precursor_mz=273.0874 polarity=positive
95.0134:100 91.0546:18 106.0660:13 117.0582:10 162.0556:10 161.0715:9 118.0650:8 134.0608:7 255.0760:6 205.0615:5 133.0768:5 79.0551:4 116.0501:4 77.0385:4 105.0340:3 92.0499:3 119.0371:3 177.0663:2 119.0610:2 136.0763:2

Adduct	[M+H]+
Neutral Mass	272.0797
Candidate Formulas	C14H12N2O4 (+1.5 ppm), C10H19F2O2PS (-3.8 ppm), C15H13FN2S (+6.5 ppm), C8H14F2N2O6 (-6.9 ppm); 34 CHNOPSFCl formulas within 10 ppm
Formula	C14H12N2O4
Fragments	255.0760 C14H11N2O3+, 162.0556 C9H8NO2+, 161.0715 C9H9N2O+, 134.0608 C8H8NO+, 118.0650 C8H8N+, 117.0582 C8H7N+, 106.0660 C7H8N+, 95.0134 C5H3O2+
Smiles	O=C(Nc1cccc(N2CCOC2=O)c1)c1ccco1
Instrument	Bruker timsTOF Pro 2
Collision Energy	40 eV
Ccs	156.7
